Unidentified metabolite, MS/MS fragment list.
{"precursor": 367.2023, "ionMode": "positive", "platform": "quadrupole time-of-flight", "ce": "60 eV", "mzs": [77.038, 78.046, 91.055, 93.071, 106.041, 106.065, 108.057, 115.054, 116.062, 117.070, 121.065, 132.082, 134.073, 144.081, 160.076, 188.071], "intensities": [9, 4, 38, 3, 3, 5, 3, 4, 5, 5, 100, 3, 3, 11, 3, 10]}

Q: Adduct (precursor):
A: [M+H]+
Q: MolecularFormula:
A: C22H26N2O3
Q: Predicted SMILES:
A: CCC(c1cccc(OC)c1)N(C)C(=O)c1ccc2c(c1)CCCC(=O)N2
